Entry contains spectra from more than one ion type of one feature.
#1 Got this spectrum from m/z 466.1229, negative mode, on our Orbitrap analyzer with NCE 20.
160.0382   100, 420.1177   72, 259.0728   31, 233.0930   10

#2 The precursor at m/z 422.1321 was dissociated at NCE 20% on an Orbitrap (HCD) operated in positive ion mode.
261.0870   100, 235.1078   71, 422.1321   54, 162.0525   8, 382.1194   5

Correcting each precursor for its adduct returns 421.1247 from 466.1229 as [M+HCOO]-; 421.1248 from 422.1321 as [M+H]+.
Proposed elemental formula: C20H18F3N3O4
Main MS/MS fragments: from the [M+HCOO]- precursor, 420.1177 C20H17F3N3O4-; 259.0728 C13H11N2O4-; 233.0930 C12H13N2O3-; 160.0382 C7H5F3N-
Proposed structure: O=C(NCC1CC(=O)N(c2ccc3c(c2)OCO3)C1)Nc1cccc(C(F)(F)F)c1
